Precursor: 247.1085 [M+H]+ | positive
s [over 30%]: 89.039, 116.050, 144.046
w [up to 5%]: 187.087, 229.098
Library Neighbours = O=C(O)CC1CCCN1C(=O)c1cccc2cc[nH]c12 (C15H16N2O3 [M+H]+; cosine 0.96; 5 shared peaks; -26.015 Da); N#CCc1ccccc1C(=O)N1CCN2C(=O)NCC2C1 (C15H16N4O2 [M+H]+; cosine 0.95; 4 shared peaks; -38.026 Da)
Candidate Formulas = C10H15FN2O4 (-1.5 ppm), C13H14N2O3 (+3.2 ppm), C11H16F2N2S (+4.1 ppm), C13H14F4 (-7.9 ppm); 15 CHNOPSFCl formulas within 10 ppm
Formula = C13H14N2O3
Fragments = 144.046 C9H6NO+, 116.050 C8H6N+, 89.039 C7H5+
Smiles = CN(CCC(=O)O)C(=O)c1ccc(CC#N)cc1
Instrument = Bruker timsTOF Pro 2
Collision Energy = 20/40/60 eV combined
Ccs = 161.0
